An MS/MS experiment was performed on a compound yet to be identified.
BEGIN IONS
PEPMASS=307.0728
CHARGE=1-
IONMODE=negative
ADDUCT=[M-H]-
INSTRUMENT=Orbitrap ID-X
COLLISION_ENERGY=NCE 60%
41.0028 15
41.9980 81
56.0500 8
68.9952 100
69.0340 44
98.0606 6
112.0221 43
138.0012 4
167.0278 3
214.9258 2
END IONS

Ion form [M-H]-; neutral M computed as 307.0728 + 1.0073 = 308.0801.
Elemental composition C12H15F3N2O2S (-1.8 ppm, RDBE 5), picked from 28 formulas within 5 ppm.
Given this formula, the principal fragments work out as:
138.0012 C6H4NOS-, loss of C6H10F3NO
98.0606 C5H8NO-, loss of C7H6F3NOS
69.0340 C4H5O-, loss of C8H9F3N2OS
68.9952 CF3-, loss of C11H14N2O2S
56.0500 C3H6N-, loss of C9H8F3NO2S
41.9980 CNO-, loss of C11H14F3NOS; cyanate
41.0028 C2HO-, loss of C10H13F3N2OS
Substructure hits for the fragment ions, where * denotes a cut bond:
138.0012 *C(=O)Nc1cscc1C
98.0606 *N1CCC(*)(O)CC1
68.9952 *C(F)(F)F
Solution: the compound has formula C12H15F3N2O2S and SMILES Cc1cscc1NC(=O)N1CCC(O)(C(F)(F)F)CC1.
